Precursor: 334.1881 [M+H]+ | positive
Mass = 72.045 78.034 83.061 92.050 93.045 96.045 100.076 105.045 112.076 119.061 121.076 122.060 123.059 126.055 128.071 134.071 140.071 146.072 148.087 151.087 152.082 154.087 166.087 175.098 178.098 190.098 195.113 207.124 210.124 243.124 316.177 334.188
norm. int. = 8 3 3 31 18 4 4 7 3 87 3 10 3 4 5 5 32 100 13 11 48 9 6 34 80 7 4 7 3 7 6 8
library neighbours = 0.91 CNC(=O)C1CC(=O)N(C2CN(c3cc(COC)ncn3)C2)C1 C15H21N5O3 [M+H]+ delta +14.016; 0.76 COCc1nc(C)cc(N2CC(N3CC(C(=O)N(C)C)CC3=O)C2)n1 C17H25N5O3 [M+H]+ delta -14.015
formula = C16H23N5O3
precursor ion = C16H24N5O3+
smiles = C(OC)c1cc(N2CC(N3CC(C(=O)N(C)C)CC3=O)C2)ncn1
instrument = Bruker timsTOF Pro 2
collision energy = 40 eV
ccs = 184.4
